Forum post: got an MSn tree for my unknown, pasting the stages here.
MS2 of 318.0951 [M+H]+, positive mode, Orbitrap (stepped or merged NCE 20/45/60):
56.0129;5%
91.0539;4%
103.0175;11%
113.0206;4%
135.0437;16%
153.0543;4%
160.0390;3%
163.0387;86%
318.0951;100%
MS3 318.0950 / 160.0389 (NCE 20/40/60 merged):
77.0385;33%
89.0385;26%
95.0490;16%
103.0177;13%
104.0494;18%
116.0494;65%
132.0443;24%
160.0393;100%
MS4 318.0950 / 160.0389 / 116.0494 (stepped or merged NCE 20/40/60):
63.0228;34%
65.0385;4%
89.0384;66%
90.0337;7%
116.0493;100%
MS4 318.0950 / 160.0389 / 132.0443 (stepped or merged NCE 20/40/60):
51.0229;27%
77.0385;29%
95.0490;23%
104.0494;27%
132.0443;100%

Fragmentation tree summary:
C14H15F3NO4+, minus C5H9F3O2 gives C9H6NO2+, minus CO2 gives C8H6N+
C14H15F3NO4+, minus C5H9F3O2 gives C9H6NO2+, minus CO gives C8H6NO+
formula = C14H14F3NO4
smiles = COC(=O)c1ccc(C(=O)N2CC(OCC(F)(F)F)C2)cc1
